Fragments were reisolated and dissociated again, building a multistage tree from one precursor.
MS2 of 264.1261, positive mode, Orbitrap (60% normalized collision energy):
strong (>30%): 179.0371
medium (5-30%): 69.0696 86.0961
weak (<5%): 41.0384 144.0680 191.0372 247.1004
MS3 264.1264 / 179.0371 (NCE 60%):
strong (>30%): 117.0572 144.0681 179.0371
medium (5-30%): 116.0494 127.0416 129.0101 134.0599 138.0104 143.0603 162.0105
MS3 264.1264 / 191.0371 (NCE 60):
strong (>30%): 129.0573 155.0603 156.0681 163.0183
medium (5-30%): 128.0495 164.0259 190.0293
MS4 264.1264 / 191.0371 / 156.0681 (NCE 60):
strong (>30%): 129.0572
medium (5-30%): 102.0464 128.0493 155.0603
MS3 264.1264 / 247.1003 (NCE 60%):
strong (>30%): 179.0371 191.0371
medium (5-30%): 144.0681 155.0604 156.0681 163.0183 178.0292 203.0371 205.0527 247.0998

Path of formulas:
C14H19ClN3+, minus C5H11N gives C9H8ClN2+
C14H19ClN3+, minus C4H11N gives C10H8ClN2+, minus Cl gives C10H8N2+
C14H19ClN3+, minus H3N gives C14H16ClN2+
ADDUCT: [M+H]+
FORMULA: C14H18ClN3
CLASS: Quinolines and derivatives / Aminoquinolines and derivatives
SMILES: Clc1ccc2c(NC(C)CCCN)ccnc2c1
NAME: Didesethyl Chloroquine
